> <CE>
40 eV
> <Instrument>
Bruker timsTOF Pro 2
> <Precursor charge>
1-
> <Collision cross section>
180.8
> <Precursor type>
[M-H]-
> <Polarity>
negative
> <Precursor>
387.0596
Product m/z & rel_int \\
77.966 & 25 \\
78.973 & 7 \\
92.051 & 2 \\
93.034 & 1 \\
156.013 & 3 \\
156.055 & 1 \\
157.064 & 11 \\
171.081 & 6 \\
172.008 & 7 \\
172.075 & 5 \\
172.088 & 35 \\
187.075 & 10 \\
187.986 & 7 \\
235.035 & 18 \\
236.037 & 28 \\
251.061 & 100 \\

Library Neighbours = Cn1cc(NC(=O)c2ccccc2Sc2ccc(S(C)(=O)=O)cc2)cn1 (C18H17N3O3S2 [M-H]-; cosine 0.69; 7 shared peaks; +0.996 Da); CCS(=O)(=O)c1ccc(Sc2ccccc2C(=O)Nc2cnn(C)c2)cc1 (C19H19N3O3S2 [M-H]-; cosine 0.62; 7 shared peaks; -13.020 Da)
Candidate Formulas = C17H16N4O3S2 (+1.3 ppm), C14H26ClO4PS2 (-7.7 ppm), C16H15F3N2O4S (-9.2 ppm); 213 CHNOPSFCl formulas within 10 ppm
Formula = C17H16N4O3S2
Rdbe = 12
Smiles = Cn1ccc(NC(=O)c2ccccc2Sc2ccc(S(N)(=O)=O)cc2)n1
Name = N-(1-methyl-1H-pyrazol-3-yl)-2-[(4-sulfamoylphenyl)sulfanyl]benzamide
